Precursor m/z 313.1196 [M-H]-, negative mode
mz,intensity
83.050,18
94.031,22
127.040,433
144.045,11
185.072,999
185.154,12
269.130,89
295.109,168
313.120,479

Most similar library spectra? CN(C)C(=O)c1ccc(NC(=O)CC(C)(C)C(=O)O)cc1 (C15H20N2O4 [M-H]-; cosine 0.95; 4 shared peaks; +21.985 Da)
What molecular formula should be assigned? C17H18N2O4
Deduce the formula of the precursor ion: C17H17N2O4-
Proposed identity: 2,2-dimethyl-3-{[3-(pyridin-4-yloxy)phenyl]carbamoyl}propanoic acid
Give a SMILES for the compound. CC(C)(CC(=O)Nc1cccc(Oc2ccncc2)c1)C(=O)O
Instrument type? Bruker timsTOF Pro 2
Energy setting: 20 eV
Collision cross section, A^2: 181.2
